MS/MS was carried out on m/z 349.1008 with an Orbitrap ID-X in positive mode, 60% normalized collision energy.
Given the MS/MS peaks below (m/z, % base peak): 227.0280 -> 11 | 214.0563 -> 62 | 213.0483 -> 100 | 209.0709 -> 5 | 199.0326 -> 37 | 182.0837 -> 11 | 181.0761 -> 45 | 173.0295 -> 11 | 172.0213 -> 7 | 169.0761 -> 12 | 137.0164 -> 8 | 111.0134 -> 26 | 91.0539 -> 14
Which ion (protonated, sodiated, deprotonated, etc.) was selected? [M+H]+
Based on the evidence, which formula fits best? C20H16N2O2S
Suggested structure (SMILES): c1(OC(=O)c2cc3c(C)nn(-c4ccccc4)c3s2)ccc(C)cc1
